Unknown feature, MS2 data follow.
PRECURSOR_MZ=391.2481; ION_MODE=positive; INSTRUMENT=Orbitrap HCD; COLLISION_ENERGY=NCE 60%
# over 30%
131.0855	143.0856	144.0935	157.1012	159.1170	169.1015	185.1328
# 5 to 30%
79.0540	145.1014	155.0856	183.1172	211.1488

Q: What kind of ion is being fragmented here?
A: [M+H-H2O]+
Q: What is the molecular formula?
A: C23H36O6
Q: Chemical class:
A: Hydroxy acids and derivatives / Medium-chain hydroxy acids and derivatives
Q: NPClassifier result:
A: Polyketides > Cyclic polyketides
Q: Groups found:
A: carboxylic acid; ester; alcohol
Q: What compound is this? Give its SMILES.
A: CCC(C)C(=O)OC1CCC=C2C=CC(C)C(CCC(O)CC(O)CC(=O)O)C21
Q: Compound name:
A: Mevinic acid
Q: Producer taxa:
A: Penicillium javanicum, Penicillium citrinum
